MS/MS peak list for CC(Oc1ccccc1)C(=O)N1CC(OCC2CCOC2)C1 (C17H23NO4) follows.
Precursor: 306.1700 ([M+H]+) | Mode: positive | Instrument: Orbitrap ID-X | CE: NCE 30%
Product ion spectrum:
mz,intensity,formula
43.0179,6,C2H3O+
56.0495,30,C3H6N+
57.0574,7,C3H7N+
57.0700,8,C4H9+
67.0543,17,C5H7+
73.0523,11,C3H7NO+
74.0601,13,C3H8NO+
83.0493,15,C5H7O+
85.0524,12,C4H7NO+
85.0649,41,C5H9O+
113.0837,6,C6H11NO+
121.0652,100,C8H9O+
127.0757,14,C7H11O2+
129.0788,8,C6H11NO2+
130.0867,8,C6H12NO2+
156.1025,7,C8H14NO2+
158.1182,7,C8H16NO2+
170.1184,8,C9H16NO2+
184.1341,15,C10H18NO2+
306.1714,20,C17H24NO4+
